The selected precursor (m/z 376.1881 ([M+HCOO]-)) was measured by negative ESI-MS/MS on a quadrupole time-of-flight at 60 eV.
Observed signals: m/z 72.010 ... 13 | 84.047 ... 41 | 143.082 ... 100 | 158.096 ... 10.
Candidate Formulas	C9H27FN7O3P (+0.6 ppm), C18H25N3O3 (+0.9 ppm), C14H21N9O (+9.0 ppm); 23 CHNOPSFCl formulas within 10 ppm
Formula	C18H25N3O3
Smiles	NC(=O)C1CCC(CNC(=O)NC2CCCC2c2ccccc2)O1
